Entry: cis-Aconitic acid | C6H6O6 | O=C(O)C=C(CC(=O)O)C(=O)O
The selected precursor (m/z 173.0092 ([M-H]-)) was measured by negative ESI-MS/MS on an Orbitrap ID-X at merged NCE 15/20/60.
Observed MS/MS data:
MZ <- c(85.0288, 111.0081, 129.0186, 173.0082)
h <- c(100, 9, 49, 9)
ion <- c("C4H5O2-", "C5H3O3-", "C5H5O4-", "C6H5O6-")
